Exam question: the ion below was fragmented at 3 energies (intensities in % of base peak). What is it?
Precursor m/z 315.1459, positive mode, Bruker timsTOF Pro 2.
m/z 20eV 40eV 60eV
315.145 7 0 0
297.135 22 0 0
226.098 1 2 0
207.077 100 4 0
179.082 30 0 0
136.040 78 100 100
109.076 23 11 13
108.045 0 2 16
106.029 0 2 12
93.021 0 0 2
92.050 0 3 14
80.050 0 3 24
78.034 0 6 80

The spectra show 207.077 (C10H11N2O3+) as the strongest signal at low energy, with 136.040 (C7H6NO2+) taking its place at high energy.
Question: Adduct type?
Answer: [M+H]+
Question: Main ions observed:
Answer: 297.135 C16H17N4O2+; 207.077 C10H11N2O3+; 179.082 C9H11N2O2+; 136.040 C7H6NO2+; 109.076 C6H9N2+; 108.045 C6H6NO+; 106.029 C6H4NO+; 92.050 C6H6N+
Question: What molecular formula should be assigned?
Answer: C16H18N4O3
Question: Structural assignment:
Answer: COc1ncccc1C(=O)N(C)CC(=O)Nc1cccc(C)n1
